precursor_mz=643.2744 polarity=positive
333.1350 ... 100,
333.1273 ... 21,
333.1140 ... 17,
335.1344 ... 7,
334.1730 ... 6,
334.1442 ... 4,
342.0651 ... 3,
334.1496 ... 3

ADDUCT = [2M+Na]+
FORMULA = C17H18N4O2
INSTRUMENT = Bruker timsTOF Pro 2
COLLISION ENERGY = 40 eV
CCS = 242.9
